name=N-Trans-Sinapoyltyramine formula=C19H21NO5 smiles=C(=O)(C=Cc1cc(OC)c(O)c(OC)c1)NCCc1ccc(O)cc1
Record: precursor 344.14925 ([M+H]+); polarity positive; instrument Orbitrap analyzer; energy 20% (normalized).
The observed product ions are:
Ion m/z	relative abundance	assignment
121.06481	4	C8H9O+
175.03913	8	C10H7O3+
207.06535	100	C11H11O4+
344.14918	12	C19H22NO5+
